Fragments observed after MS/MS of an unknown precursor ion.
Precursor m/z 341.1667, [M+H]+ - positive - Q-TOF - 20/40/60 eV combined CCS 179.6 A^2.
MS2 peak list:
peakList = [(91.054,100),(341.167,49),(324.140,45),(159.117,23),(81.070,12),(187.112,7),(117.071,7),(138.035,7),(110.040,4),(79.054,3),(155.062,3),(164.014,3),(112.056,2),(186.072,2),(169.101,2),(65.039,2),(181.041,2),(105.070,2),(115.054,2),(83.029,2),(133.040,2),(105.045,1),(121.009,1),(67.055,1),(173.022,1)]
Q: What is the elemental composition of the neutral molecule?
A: C20H21FN2O2
Q: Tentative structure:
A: NC(=O)c1cc(NC(=O)C2CCCC2Cc2ccccc2)ccc1F
